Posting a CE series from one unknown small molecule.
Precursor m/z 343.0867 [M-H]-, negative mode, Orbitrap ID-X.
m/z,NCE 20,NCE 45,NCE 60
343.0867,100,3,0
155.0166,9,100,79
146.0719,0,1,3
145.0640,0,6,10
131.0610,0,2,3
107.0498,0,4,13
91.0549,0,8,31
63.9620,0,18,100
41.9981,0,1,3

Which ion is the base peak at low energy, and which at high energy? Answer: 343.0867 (C16H15N4O3S-) and 63.9620 (O2S-), respectively.
{"fragments": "155.0166 C7H7O2S-, 145.0640 C8H7N3-, 91.0549 C7H7-, 63.9620 O2S-", "formula": "C16H16N4O3S", "smiles": "c1(C)ccc(S(=O)(=O)Nc2cccc(-n3cn[nH]c3=O)c2C)cc1"}
